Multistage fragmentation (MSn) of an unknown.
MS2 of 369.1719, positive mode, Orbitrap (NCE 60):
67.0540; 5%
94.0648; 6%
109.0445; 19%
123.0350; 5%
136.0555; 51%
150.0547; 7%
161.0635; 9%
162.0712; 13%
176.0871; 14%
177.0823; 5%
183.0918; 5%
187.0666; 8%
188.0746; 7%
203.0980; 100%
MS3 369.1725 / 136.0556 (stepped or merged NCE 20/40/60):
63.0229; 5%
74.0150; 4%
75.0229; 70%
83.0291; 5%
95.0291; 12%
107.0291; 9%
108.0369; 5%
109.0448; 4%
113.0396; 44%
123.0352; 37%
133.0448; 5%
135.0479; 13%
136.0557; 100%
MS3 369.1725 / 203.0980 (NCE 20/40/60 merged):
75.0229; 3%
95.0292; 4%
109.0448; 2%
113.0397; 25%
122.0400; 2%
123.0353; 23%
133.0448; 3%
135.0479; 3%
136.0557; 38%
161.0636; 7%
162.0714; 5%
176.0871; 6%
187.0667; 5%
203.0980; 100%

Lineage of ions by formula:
C20H22FN4O2+, minus C8H10N2O2 gives C12H12FN2+
PRECURSOR_TYPE: [M+H]+. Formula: C20H21FN4O2. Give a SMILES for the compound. Cc1c(C(C)NC(=O)c2onc3c2CCCC3)cnn1-c1ccc(F)cc1. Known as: N-{1-[1-(4-fluorophenyl)-5-methyl-1H-pyrazol-4-yl]ethyl}-4,5,6,7-tetrahydro-2,1-benzoxazole-3-carboxamide.
